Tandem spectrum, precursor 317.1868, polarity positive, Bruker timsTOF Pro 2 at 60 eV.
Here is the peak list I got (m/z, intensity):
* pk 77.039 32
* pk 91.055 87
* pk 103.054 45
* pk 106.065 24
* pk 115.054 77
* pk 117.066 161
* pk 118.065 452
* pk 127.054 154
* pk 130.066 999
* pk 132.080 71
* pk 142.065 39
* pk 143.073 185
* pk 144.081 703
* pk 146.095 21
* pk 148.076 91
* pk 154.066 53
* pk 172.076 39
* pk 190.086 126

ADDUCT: [M+H]+
FORMULA: C18H24N2O3
SMILES: CC1CCN(C(=O)CN2CC(CC(=O)O)c3ccccc32)CC1
